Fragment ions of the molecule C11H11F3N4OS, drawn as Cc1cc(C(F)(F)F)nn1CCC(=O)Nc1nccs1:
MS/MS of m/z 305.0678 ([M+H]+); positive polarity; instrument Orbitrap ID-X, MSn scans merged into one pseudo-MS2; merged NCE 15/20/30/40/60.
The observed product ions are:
55.0178 [51%] (C3H3O+) / 56.9793 [2%] / 57.9871 [3%] / 58.9949 [25%] / 74.0058 [4%] / 86.0058 [3%] (C3H4NS+) / 101.0167 [100%] (C3H5N2S+) / 113.0167 [20%] (C4H5N2S+) / 137.0167 [10%] (C6H5N2S+) / 155.0272 [72%] (C6H7N2OS+) / 205.0584 [12%] (C8H8F3N2O+) / 305.0673 [11%] (C11H12F3N4OS+)
